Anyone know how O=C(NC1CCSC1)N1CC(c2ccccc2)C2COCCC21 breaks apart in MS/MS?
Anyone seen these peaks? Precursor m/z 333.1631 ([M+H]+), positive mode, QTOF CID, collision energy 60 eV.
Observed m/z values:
# > 30 %
91.0545 [C7H7+],115.0549 [C9H7+],117.0705 [C9H9+],128.0500 [C9H6N+],128.0627 [C10H8+],129.0708 [C10H9+],141.0708 [C11H9+],154.0781 [C12H10+]
# 5–30 %
77.0393 [C6H5+],101.0392 [C8H5+],103.0549 [C8H7+],127.0550 [C10H7+],131.0859 [C10H11+],143.0862 [C11H11+],146.0615 [C9H8NO+],152.0631 [C12H8+],153.0710 [C12H9+],165.0700,167.0861 [C13H11+],182.0609 [C12H8NO+]
CCS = 183.7
